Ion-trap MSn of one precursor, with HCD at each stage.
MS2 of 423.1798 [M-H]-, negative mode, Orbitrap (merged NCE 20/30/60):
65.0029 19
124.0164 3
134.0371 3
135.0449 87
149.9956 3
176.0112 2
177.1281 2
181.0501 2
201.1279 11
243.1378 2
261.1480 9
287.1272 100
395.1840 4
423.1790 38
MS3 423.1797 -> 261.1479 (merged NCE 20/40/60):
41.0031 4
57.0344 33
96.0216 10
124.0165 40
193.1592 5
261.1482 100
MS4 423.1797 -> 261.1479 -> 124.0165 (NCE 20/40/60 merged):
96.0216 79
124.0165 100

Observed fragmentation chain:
C25H27O6- -(C9H6O3)-> C16H21O3- -(C10H17)-> C6H4O3-
Identify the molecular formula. C25H28O6
Write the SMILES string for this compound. CC(C)=CCCC(C)=CCc1c(O)cc2c(c1O)C(=O)CC(c1ccc(O)c(O)c1)O2
Can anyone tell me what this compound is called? Nymphaeol a
